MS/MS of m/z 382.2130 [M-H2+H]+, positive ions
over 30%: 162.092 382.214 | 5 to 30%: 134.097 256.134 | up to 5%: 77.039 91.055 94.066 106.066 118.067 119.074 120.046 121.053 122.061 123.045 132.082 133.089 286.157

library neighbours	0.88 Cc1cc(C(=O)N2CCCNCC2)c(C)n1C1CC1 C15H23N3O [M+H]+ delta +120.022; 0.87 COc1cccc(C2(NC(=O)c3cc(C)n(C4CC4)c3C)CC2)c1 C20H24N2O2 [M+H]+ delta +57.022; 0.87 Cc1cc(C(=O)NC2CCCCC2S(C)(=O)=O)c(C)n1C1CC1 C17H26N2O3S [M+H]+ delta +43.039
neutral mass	383.2209
formula	C22H29N3O3
fragments	162.092 C10H12NO+, 134.097 C9H12N+, 119.074 C8H9N+
smiles	Cc1cc(C(=O)NC2CCN(C(=O)c3cc(C)n(C4CC4)c3C)CC2)c(C)o1
name	N-[1-(1-cyclopropyl-2,5-dimethyl-1H-pyrrole-3-carbonyl)piperidin-4-yl]-2,5-dimethylfuran-3-carboxamide
instrument	Bruker timsTOF Pro 2
collision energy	20/40/60 eV combined
ccs	201.5
